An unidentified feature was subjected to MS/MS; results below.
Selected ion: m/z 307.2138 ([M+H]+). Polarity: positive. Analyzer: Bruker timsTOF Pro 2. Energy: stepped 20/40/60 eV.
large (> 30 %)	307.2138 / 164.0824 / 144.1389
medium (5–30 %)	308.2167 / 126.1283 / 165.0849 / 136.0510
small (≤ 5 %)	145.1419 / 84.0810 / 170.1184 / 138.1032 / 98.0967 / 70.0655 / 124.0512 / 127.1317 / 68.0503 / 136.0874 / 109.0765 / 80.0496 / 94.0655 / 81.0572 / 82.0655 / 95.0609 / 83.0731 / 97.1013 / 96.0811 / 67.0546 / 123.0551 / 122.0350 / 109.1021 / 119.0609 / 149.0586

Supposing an [M+H]+ ion, M works out to 307.2138 - 1.0073 = 306.2065 Da.
Of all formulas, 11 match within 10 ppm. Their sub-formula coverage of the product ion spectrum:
C9H26N10S +0.9 ppm, 48%
C14H31N2O3P -2.3 ppm, 79%
C16H26N4O2 +3.1 ppm, 84%
C11H27ClN8 +5.9 ppm, 75%
C9H23FN10O +8.1 ppm, 48%
C16H26N4O2 accounts for the largest share of fragment intensity and is selected (+3.1 ppm, RDBE 6).
Assigned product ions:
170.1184 C9H16NO2+, loss of C7H11N3
164.0824 C8H10N3O+, loss of C8H17NO
144.1389 C8H18NO+, loss of C8H9N3O
138.1032 C7H12N3+, loss of C9H15NO2
136.0510 C6H6N3O+, loss of C10H21NO
126.1283 C8H16N+, loss of C8H11N3O2
98.0967 C6H12N+, loss of C10H15N3O2
84.0810 C5H10N+, loss of C11H17N3O2
70.0655 C4H8N+, loss of C12H19N3O2; pyrrolinium (proline/pyrrolidine immonium)
The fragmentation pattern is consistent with CCCC1(CO)CCN(C(=O)Nc2cc(C3CC3)n(C)n2)C1, formula C16H26N4O2.
